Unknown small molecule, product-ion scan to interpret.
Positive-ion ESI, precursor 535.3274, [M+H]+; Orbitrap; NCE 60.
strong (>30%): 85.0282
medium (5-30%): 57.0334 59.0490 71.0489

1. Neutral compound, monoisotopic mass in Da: 534.3193
2. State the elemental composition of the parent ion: C30H47O8+
3. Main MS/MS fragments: 85.0282 C4H5O2+, 71.0489 C4H7O+, 59.0490 C3H7O+
4. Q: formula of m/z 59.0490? C3H7O+
5. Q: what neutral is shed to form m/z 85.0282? C26H42O6
6. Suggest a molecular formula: C30H46O8
7. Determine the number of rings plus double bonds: 8
8. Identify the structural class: Lipids and lipid-like molecules > Steroids and steroid derivatives > Steroid lactones
9. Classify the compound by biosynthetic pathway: Terpenoids / Steroids / Cardenolides
10. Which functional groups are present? lactone, alcohol, methoxy, steroid-type tetracycle
11. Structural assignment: COC1C(O)C(C)OC(OC2CCC3(C)C(CCC4C3CCC3(C)C(C5=CC(=O)OC5)CCC43O)C2)C1O
12. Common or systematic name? Neriifolin
13. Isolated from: Nerium oleander, Thevetia peruviana, Cerbera manghas, Thevetia neriifolia, among others
